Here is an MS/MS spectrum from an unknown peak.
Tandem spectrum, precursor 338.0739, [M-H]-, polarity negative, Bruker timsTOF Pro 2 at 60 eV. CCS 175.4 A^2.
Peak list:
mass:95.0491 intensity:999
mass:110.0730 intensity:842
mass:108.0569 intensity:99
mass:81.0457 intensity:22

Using [M-H]-, the arithmetic 338.0739 + 1.0073 gives 339.0812 Da for M.
90 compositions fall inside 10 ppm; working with C15H18ClN3O2S (+1.0 ppm; RDBE 8).
Annotated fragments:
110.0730 C5H8N3-, loss of C10H9ClO2S
108.0569 C5H6N3-, loss of C10H11ClO2S
Formula C15H18ClN3O2S - structure c1(C)cc(NC(=O)CSCc2cc(OC)ccc2Cl)n(C)n1.
